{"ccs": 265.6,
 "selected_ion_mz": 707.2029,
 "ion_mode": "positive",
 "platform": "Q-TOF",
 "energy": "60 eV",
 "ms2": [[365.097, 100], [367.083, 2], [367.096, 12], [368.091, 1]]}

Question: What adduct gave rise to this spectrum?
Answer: [2M+Na]+
Question: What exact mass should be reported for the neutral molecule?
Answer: 342.1072
Question: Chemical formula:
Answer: C15H22N2O3S2
